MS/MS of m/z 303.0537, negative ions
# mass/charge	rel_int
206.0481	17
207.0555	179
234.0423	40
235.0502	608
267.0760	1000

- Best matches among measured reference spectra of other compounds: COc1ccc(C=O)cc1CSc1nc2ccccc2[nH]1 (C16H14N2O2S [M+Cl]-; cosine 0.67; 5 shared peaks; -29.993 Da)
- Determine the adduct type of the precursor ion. [M+Cl]-
- Which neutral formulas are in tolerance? C12H16ClF3O (+0.5 ppm), C7H16N4O5S (+0.6 ppm), C15H12N2O3 (-1.8 ppm), C10H21ClN2S2 (+3.1 ppm), C15H15ClF2 (+4.7 ppm); 15 CHNOPSFCl formulas within 5 ppm
- Formula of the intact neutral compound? C15H12N2O3
- Which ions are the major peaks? 267.0760 C15H11N2O3-, 235.0502 C14H7N2O2-, 207.0555 C13H7N2O-
- SMILES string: c1ccc2c(-c3ccc[nH]3)c(C(=O)OC)[nH]c(=O)c2c1
- MS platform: Orbitrap ID-X
- Energy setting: merged NCE 15/20/60
